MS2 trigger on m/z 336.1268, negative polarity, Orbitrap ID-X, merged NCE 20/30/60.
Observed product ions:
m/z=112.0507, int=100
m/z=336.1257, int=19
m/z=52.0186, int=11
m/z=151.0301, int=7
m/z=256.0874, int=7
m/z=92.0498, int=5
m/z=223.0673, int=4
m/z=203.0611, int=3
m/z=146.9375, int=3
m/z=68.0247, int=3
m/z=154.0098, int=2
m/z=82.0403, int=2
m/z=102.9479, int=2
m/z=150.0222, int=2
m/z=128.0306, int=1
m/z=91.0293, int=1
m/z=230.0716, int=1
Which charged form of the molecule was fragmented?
[M-H]-
What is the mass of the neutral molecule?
337.1350
Best-matching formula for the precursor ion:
C15H16F2N5O2-
What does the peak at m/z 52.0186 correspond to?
C3H2N-
The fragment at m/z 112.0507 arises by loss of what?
C11H10F2N2O
What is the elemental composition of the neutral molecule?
C15H17F2N5O2
In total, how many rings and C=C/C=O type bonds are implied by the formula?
9
Deduced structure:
COCc1cn(C2CCN(C(=O)Nc3c(F)cccc3F)C2)nn1
